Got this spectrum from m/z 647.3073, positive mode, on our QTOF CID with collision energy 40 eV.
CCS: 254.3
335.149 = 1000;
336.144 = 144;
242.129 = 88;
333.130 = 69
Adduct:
[2M+Na]+
What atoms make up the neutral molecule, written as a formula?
C17H20N4O2
Elemental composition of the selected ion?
C34H40N8NaO4+
Which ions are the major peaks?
242.129 C14H16N3O+
What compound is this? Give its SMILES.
NC(=O)c1ccc(NC(=O)c2ccc[nH]2)cc1N1CCCCC1
